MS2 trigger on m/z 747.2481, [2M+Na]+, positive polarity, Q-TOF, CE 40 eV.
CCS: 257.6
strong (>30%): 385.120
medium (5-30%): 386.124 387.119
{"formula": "C18H22N2O4S"}
